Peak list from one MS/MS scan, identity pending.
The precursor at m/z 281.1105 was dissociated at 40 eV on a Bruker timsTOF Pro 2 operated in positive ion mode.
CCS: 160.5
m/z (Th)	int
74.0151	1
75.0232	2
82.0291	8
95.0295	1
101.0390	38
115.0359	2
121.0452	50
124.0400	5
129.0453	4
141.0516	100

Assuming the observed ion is [M+H]+, M is 281.1105 - 1.0073 = 280.1032 Da.
formula_candidates=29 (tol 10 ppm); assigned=C14H14F2N2O2; error=+3.2 ppm; rdbe=8
My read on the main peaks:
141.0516 C8H7F2+, loss of C6H8N2O2
124.0400 C6H6NO2+, loss of C8H9F2N
121.0452 C8H6F+, loss of C6H9FN2O2
101.0390 C8H5+, loss of C6H10F2N2O2
82.0291 C4H4NO+, loss of C10H11F2NO
Our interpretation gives N-[1-(2,4-difluorophenyl)ethyl]-3,5-dimethyl-1,2-oxazole-4-carboxamide (C14H14F2N2O2): Cc1noc(C)c1C(=O)NC(C)c1ccc(F)cc1F
